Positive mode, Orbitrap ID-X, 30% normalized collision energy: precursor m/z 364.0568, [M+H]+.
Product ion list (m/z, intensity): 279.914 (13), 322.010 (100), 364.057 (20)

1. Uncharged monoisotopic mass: 363.0495
2. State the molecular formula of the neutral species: C15H15BrFN5
3. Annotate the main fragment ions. 322.010 C12H10BrFN5+
4. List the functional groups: benzene ring; imidazole; aryl fluoride; aryl bromide
5. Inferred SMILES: Cc1nc(-c2cnc(-c3ccc(Br)cc3F)[nH]2)n(C(C)C)n1
